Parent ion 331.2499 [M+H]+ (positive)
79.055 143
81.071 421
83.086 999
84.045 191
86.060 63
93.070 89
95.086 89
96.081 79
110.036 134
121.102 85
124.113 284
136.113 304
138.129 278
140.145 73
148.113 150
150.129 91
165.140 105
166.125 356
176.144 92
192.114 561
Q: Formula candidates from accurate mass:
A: C19H30N4O (+2.0 ppm), C19H38S2 (+3.4 ppm), C18H34O5 (+6.1 ppm); 10 CHNOPSFCl formulas within 10 ppm
Q: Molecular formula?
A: C19H30N4O
Q: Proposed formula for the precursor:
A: C19H31N4O+
Q: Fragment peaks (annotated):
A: 192.114 C10H14N3O+, 166.125 C10H16NO+, 136.113 C9H14N+, 83.086 C6H11+, 81.071 C6H9+
Q: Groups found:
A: amide; pyrrolidine
Q: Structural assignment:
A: Cc1c(C(=O)N2CCCC2C2CCCC2)nnn1CC1CCCC1
Q: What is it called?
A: 1-(cyclopentylmethyl)-4-(2-cyclopentylpyrrolidine-1-carbonyl)-5-methyl-1H-1,2,3-triazole
Q: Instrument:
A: Bruker timsTOF Pro 2
Q: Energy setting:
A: 40 eV
Q: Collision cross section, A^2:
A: 185.9
